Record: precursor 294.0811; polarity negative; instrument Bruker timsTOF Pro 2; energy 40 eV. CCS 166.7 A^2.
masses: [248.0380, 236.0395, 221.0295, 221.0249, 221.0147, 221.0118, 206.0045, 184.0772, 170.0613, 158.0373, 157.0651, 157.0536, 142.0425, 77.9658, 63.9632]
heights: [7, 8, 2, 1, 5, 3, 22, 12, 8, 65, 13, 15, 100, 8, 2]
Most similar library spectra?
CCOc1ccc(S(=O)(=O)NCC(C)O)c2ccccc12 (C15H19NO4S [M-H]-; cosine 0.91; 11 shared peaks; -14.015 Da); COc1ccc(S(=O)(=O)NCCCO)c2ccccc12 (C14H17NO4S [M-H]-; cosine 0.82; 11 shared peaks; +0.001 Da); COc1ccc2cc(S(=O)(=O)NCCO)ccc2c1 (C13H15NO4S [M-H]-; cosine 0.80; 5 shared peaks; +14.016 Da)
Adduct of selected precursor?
[M-H]-
Exact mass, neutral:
295.0878
Which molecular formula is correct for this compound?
C14H17NO4S
Tentative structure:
COc1ccc(S(=O)(=O)NC(C)CO)c2ccccc12
Structure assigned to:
N-[(2S)-1-hydroxypropan-2-yl]-4-methoxynaphthalene-1-sulfonamide
